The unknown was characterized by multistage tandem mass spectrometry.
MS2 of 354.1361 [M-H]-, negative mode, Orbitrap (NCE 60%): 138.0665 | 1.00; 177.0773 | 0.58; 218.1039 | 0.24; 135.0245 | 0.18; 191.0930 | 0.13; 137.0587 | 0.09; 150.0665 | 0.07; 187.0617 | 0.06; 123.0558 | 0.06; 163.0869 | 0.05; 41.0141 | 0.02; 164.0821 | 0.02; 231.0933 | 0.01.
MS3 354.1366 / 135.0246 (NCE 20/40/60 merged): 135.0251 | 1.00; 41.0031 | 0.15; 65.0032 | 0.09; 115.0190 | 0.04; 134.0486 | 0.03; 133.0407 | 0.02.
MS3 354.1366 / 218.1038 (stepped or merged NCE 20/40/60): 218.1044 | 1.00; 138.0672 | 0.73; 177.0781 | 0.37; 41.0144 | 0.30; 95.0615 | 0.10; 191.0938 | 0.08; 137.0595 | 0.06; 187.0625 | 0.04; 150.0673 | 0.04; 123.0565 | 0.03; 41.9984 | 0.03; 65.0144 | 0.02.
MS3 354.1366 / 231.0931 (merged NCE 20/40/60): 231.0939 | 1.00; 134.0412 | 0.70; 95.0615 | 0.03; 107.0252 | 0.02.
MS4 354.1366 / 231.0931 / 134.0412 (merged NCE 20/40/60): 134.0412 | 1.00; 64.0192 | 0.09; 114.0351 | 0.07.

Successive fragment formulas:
C18H17FN5O2-, minus C8H5FO gives C10H12N5O-
FORMULA	C18H18FN5O2
SMILES	Cc1cc(NC(=O)Cc2ccc(F)cc2)n(-c2nc(=O)c(C)c(C)[nH]2)n1
